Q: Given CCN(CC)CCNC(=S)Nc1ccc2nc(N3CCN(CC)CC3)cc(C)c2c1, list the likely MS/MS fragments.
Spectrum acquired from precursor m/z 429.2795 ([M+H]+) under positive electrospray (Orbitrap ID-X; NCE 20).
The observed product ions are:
medium: 117.1381 / 313.1480 / 429.2794
tall: 356.1901
